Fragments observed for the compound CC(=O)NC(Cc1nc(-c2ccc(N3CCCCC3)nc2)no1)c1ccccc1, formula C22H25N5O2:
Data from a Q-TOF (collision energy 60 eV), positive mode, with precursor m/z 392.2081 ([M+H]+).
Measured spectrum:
strong (>30%): 148.0509 188.1187 204.1134
medium (5-30%): 106.0653 131.0494 132.0558 202.0981 277.1088 303.1244 331.1551 333.1703
CCS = 208.4
